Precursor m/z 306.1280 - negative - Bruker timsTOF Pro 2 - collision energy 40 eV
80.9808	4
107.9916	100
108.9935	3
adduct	[M-H]-
neutral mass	307.1354
formula	C15H21N3O2S
fragments	107.9916 C5H2NS-; 80.9808 C4HS-
smiles	COC1(C)CCCN(C(=O)NCc2ccc(C#N)s2)CC1
